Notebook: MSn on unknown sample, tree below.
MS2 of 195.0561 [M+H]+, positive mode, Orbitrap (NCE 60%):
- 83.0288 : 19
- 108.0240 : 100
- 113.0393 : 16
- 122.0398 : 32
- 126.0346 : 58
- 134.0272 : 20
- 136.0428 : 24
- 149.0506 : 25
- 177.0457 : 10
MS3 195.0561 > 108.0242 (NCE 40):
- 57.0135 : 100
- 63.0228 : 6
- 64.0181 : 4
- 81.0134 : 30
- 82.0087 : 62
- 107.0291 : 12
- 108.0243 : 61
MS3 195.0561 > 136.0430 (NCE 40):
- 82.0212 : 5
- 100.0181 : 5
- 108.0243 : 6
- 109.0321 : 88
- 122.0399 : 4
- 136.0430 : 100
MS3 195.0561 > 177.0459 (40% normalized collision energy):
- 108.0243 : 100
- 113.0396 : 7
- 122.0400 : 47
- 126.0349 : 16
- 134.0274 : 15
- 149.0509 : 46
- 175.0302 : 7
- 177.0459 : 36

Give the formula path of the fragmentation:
C9H8FN2O2+ -(C2H3O2)-> C7H5FN2+
C9H8FN2O2+ -(H2O)-> C9H6FN2O+
{"formula": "C9H7FN2O2", "smiles": "Cn1ncc2ccc(F)c(C(=O)O)c21"}
